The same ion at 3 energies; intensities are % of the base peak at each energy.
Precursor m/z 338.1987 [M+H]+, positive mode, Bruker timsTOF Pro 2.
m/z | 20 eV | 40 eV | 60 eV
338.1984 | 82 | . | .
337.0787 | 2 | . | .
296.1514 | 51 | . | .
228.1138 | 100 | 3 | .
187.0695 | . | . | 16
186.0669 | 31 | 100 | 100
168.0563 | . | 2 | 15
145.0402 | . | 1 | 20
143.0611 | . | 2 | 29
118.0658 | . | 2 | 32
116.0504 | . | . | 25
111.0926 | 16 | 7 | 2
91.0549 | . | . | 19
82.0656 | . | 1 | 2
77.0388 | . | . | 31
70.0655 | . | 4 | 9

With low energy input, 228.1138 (C13H14N3O+) is the prominent product ion; with high energy input, 186.0669 (C10H8N3O+) is.
Question: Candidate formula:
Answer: C19H23N5O
Question: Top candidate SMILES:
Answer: CC(C)n1nc(-c2ccccc2)cc1NC(=O)N(CCC#N)C1CC1
